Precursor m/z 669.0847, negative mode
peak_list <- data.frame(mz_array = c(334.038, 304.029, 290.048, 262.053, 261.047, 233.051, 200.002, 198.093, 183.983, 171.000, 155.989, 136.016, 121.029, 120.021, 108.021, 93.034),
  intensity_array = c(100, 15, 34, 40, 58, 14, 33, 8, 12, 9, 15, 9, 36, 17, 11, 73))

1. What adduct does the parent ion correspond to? [2M-H]-
2. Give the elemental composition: C15H13NO6S
3. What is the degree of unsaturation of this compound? 10
4. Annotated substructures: carboxylic acid, sulfonamide, benzene ring
5. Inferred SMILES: O=C(O)c1cccc(CNS(=O)(=O)c2ccc3c(c2)OCO3)c1
6. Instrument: Bruker timsTOF Pro 2
7. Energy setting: 60 eV
8. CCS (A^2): 244.5
